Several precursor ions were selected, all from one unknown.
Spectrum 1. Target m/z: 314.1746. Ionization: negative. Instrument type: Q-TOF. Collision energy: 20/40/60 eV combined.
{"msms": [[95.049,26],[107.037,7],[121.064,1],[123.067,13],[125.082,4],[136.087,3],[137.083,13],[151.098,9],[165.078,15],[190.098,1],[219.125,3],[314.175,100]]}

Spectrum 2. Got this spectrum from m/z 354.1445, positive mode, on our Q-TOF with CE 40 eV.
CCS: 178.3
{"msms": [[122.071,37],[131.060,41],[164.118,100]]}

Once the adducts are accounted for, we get 315.1819 from 314.1746 as [M-H]-; 315.1813 from 354.1445 as [M+K]+.
What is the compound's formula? C15H21N7O. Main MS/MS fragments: from the [M+K]+ precursor, 164.118 C9H14N3+; 131.060 C8H7N2+; 122.071 C6H8N3+. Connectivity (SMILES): Cc1nnc2n1CC(C(=O)Nc1cccnc1N(C)C)N(C)C2.
